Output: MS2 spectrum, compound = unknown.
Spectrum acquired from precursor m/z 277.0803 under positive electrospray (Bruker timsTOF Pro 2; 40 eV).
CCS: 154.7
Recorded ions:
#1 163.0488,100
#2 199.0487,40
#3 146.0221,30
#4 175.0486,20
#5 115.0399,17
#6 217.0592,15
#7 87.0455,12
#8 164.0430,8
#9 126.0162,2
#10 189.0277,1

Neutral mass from [M+H]+: 277.0803 - 1.0073 = 276.0730 Da.
Mass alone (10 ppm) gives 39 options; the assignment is C11H11F3N2O3, error +3.1 ppm, RDBE 6.
Product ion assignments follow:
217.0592 C9H8F3N2O+, loss of C2H4O2
199.0487 C9H6F3N2+, loss of C2H6O3
175.0486 C7H6F3N2+, loss of C4H6O3
163.0488 C6H6F3N2+, loss of C5H6O3
146.0221 C6H3F3N+, loss of C5H9NO3
115.0399 C5H7O3+, loss of C6H5F3N2
87.0455 C4H7O2+, loss of C7H5F3N2O
Candidate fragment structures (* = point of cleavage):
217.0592 *CCC(=O)Nc1cc(C(F)(F)F)ccn1
163.0488 *Nc1cc(C(F)(F)F)ccn1
146.0221 *c1cc(C(F)(F)F)ccn1
115.0399 *C(=O)CCC(=O)OC
Final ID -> COC(=O)CCC(=O)Nc1cc(C(F)(F)F)ccn1 | C11H11F3N2O3
